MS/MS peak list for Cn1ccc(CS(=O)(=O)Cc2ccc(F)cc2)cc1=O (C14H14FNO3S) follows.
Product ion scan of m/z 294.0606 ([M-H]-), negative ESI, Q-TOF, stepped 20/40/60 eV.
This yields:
**Abundant (over 30%)** 185.015 [C7H7NO3S-] 294.060 [C14H13FNO3S-]
**Less abundant (5 to 30%)** 121.055 230.100
Ion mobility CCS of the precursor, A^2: 163.8
